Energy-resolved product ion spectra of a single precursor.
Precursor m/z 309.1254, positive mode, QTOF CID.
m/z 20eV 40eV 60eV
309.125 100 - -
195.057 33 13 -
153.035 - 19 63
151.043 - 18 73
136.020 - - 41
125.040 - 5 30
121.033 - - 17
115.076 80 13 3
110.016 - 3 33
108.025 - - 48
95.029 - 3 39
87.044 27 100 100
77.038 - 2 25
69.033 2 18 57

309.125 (C15H18FN2O4+) rules the low-energy spectrum, and 87.044 (C4H7O2+) rules the high-energy one.
Adduct: [M+H]+
Formula: C15H17FN2O4
Smiles: c1(F)c(OC)cccc1-c1nnc(C2(OCC)CCOC2)o1
